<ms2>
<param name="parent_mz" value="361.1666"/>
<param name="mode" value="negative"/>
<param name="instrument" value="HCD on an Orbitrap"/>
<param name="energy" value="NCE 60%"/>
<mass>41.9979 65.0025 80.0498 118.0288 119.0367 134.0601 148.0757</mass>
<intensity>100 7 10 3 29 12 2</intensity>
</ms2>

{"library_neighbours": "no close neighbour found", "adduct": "[M-H]-", "neutral_mass": "362.1743", "formula": "C21H22N4O2", "class": "Organoheterocyclic compounds > Indoles and derivatives > Indoles", "smiles": "C(=O)(NCCc1c[nH]c2ccccc12)c1cc(C(C)C)nc2onc(C)c12"}
